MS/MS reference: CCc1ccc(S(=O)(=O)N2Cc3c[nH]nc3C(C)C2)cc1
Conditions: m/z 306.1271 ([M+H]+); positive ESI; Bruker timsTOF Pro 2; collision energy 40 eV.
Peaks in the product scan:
ms2 = [(105.070, 100, "C8H9+"), (109.077, 76, "C6H9N2+"), (81.046, 35, "C4H5N2+"), (79.055, 30, "C6H7+"), (103.055, 25, "C8H7+"), (77.040, 17, "C6H5+"), (108.069, 13, "C6H8N2+"), (133.077, 9)]
